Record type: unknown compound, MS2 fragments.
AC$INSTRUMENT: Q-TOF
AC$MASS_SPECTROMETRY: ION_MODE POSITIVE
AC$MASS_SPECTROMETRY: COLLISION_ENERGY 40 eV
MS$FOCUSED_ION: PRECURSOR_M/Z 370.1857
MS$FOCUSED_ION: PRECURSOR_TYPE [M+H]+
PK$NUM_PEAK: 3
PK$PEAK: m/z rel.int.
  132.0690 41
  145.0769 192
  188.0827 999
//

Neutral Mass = 369.1776
Formula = C17H22F3N5O
Rdbe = 8
Groups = tertiary amine; urea; pyridine; piperazine; imidazole; trifluoromethyl
Smiles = CC(N1CCN(C(=O)NCCc2cn3ccccc3n2)CC1)C(F)(F)F
Name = N-(2-{imidazo[1,2-a]pyridin-2-yl}ethyl)-4-(1,1,1-trifluoropropan-2-yl)piperazine-1-carboxamide
